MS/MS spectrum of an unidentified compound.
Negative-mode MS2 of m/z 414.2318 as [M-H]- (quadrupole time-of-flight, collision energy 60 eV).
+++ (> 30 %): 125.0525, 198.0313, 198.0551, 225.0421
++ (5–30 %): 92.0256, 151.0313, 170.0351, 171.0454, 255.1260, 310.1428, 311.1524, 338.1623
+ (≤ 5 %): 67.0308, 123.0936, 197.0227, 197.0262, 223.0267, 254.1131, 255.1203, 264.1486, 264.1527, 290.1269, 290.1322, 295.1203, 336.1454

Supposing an [M-H]- ion, M works out to 414.2318 + 1.0073 = 415.2391 Da.
How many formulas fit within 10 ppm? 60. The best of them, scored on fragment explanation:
C23H34N3O2P +0.5 ppm, 76%
C22H30FN5O2 +1.7 ppm, 98%
C22H33N5OS -3.6 ppm, 63%
C17H31ClFN9 +3.8 ppm, 96%
C17H30F5N5O +4.9 ppm, 78%
With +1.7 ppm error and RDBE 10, C22H30FN5O2 fits the fragments better than the alternatives.
Formulas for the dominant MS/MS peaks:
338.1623 C18H20N5O2-, loss of C4H9F
336.1454 C18H18N5O2-, loss of C4H11F
311.1524 C17H19N4O2-, loss of C5H10FN
310.1428 C17H18N4O2-, loss of C5H11FN
290.1322 C15H17FN3O2-, loss of C7H12N2
225.0421 C11H5N4O2-, loss of C11H24FN
151.0313 C7H4FN2O-, loss of C15H25N3O
125.0525 C6H6FN2-, loss of C16H23N3O2
92.0256 C4H2N3-, loss of C18H27FN2O2
Substructures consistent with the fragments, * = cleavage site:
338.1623 *c1ccc(NC(=O)CN2CCCCC2C)cc1NC(=O)c1cnn(*)c1
336.1454 *c1ccc(NC(=O)CN2CCCCC2C)cc1NC(=O)c1cnn(*)c1
290.1322 *C(=O)Nc1cc(NC(=O)CN2CCCCC2C)ccc1F
125.0525 *Nc1ccc(F)c(N*)c1
Record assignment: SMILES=CC1CCCCN1CC(=O)Nc1ccc(F)c(NC(=O)c2cnn(C(C)(C)C)c2)c1; formula=C22H30FN5O2
